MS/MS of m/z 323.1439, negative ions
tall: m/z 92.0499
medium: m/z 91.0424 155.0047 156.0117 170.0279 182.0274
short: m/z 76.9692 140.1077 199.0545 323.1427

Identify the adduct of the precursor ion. [M-H]-. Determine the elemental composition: C16H24N2O3S. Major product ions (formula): 182.0274 C8H8NO2S-; 170.0279 C7H8NO2S-; 155.0047 C6H5NO2S-; 92.0499 C6H6N-; 91.0424 C6H5N-. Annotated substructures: amide, aniline nitrogen, sulfonamide, benzene ring. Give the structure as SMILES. CC1CCCC(C(=O)NCCS(=O)(=O)Nc2ccccc2)C1. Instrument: Bruker timsTOF Pro 2. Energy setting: 40 eV. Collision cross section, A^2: 177.7.
